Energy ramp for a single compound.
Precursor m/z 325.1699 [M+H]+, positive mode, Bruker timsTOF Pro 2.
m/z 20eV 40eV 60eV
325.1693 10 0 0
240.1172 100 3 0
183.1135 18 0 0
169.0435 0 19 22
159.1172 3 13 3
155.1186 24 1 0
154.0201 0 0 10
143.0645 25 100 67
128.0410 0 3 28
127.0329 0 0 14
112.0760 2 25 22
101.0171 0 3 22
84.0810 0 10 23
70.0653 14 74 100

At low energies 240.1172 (C11H18N3OS+) dominates the spectrum; 70.0653 (C4H8N+) does so at high energies.
Fragmentation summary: 240.1172 C11H18N3OS+, 183.1135 C9H15N2O2+, 169.0435 C7H9N2OS+, 155.1186 C8H15N2O+, 143.0645 C6H11N2S+, 128.0410 C5H8N2S+, 127.0329 C5H7N2S+, 112.0760 C6H10NO+
Predicted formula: C15H24N4O2S
Output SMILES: CC(C)NC(=O)N1CCCC1C(=O)Nc1ncc(C(C)C)s1
